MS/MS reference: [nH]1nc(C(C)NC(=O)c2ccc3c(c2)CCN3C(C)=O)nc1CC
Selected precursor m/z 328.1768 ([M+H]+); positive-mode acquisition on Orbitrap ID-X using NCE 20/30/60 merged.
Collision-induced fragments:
118.0648 113
124.0867 27
136.0755 20
146.0598 941
188.0706 999
328.1763 33
